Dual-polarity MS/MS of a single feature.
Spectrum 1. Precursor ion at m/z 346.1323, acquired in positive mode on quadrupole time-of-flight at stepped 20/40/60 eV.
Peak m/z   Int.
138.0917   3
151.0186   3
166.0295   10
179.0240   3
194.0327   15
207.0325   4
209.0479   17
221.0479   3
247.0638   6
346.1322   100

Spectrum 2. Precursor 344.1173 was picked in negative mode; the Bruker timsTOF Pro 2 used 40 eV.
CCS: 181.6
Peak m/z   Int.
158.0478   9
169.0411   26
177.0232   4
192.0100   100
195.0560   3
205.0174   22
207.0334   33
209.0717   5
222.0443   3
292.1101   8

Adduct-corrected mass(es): 345.1250 from 346.1323 as [M+H]+, 345.1246 from 344.1173 as [M-H]-.
FORMULA: C18H20ClN3O2
FRAGMENTS: from the [M-H]- precursor, 209.0717 C13H9N2O-; 207.0334 C10H8ClN2O-; 205.0174 C10H6ClN2O-; 177.0232 C9H6ClN2-; 169.0411 C10H5N2O-
SMILES: c1nc2ccc(OC)cc2c(NCC2CC(=O)N(C3CC3)C2)c1Cl
NAME: 4-{[(3-chloro-6-methoxyquinolin-4-yl)amino]methyl}-1-cyclopropylpyrrolidin-2-one
